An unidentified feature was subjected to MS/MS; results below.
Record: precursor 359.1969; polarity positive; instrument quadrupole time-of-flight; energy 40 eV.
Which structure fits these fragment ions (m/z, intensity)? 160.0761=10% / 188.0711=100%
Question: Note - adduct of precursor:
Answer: [M+H]+
Question: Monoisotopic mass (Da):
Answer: 358.1893
Question: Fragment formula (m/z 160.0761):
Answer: C10H10NO+
Question: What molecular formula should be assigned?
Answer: C20H26N2O4
Question: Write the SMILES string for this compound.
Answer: CC1CC(C)CN(C(=O)COC(=O)c2ccc(N3CCCC3=O)cc2)C1
